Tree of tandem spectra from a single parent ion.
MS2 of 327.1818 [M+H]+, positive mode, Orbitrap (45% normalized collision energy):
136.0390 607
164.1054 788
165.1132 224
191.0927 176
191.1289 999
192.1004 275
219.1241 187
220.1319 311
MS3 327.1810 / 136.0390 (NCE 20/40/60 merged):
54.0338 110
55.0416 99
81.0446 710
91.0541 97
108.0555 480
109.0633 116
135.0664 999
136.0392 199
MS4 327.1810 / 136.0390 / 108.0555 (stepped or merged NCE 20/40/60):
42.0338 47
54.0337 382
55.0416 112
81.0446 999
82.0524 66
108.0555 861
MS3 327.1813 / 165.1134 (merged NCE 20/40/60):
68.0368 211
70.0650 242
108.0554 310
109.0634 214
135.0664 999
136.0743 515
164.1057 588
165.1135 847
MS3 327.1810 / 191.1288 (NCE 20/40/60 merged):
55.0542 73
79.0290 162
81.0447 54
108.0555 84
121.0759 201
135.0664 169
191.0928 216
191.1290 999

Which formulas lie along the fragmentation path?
C18H23N4O2+, minus C10H10O2 gives C8H13N4+
C18H23N4O2+, minus C8H8O2 gives C10H15N4+
1. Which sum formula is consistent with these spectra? C18H22N4O2
2. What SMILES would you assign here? Cc1cccc(OC(C)C(=O)Nc2cc(N3CCCC3)ncn2)c1
